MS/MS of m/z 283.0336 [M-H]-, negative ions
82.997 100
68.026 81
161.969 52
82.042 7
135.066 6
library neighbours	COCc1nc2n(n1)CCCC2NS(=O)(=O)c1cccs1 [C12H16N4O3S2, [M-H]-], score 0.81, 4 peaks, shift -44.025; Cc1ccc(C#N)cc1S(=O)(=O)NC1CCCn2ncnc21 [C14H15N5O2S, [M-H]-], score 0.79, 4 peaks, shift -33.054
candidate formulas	C13H11F2O3P (-1.8 ppm), C10H12N4O2S2 (+2.5 ppm), C9H8N4O7 (+5.6 ppm), C12H10ClF5 (+6.2 ppm); 52 CHNOPSFCl formulas within 10 ppm
formula	C10H12N4O2S2
smiles	O=S(=O)(NC1CCCn2ncnc21)c1cccs1
instrument	Bruker timsTOF Pro 2
collision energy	40 eV
ccs	159.5
